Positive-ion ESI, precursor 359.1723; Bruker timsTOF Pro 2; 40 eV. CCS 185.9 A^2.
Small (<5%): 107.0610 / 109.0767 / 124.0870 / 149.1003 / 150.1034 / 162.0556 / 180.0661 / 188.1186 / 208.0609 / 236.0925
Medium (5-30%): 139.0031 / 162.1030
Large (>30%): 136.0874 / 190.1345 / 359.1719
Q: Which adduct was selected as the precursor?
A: [M+H]+
Q: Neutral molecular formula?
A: C18H22N4O4
Q: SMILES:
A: Cc1cc(N2CCC(N(C)C(=O)c3ccc(C(=O)O)o3)CC2)nc(C)n1
